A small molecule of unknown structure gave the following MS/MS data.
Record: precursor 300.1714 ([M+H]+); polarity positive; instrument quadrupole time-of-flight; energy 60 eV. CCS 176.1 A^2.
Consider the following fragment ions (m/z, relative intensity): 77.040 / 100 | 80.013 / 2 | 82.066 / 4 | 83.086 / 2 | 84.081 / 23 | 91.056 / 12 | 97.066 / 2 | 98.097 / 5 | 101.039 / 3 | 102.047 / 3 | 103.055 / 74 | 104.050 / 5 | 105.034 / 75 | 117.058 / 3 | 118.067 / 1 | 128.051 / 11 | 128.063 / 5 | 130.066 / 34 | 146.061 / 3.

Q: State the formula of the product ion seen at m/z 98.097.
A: C6H12N+
Q: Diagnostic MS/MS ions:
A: 77.040 = phenyl
Q: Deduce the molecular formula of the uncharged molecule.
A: C17H21N3O2
Q: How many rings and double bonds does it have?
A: 9
Q: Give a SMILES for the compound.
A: CC(C)C1CCN1C(=O)NCc1cc(-c2ccccc2)on1
